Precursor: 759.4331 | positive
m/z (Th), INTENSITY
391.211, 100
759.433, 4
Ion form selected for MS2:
[2M+Na]+
Formula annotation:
C21H28N4O2
Degree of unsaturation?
10
Instrument:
Bruker timsTOF Pro 2
Which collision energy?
20 eV
CCS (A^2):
279.3
